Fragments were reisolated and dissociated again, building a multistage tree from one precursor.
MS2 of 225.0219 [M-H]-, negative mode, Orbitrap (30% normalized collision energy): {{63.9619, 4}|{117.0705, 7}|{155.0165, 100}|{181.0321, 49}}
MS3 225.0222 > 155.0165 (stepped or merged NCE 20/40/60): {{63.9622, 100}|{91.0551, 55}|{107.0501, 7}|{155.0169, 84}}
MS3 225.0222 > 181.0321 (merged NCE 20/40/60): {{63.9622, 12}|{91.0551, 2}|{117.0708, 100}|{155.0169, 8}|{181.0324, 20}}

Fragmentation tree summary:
C10H9O4S- -(C3H2O2)-> C7H7O2S-
C10H9O4S- -(CO2)-> C9H9O2S-
Based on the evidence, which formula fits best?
C10H10O4S
What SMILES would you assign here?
Cc1ccc2c(c1)CC(C(=O)O)S2(=O)=O
